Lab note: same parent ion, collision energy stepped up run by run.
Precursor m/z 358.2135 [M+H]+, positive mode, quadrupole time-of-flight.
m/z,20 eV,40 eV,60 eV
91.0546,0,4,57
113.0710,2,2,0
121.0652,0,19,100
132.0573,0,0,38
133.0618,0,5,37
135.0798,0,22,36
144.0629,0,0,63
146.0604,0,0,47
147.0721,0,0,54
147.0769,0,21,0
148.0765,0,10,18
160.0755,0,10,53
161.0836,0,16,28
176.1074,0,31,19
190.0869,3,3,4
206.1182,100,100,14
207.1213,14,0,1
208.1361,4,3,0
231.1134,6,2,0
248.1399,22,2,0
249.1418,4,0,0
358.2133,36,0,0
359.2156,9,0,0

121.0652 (C8H9O+) becomes the base peak at high energy, while 206.1182 (C12H16NO2+) holds that role at low energy.
FRAGMENTS: 248.1399 C13H18N3O2+; 206.1182 C12H16NO2+; 176.1074 C11H14NO+; 161.0836 C10H11NO+; 160.0755 C10H10NO+; 146.0604 C9H8NO+; 135.0798 C9H11O+; 132.0573 C7H6N3+
FORMULA: C20H27N3O3
SMILES: COc1cccc(C2CN(Cc3noc(C4CCCCC4)n3)CCO2)c1
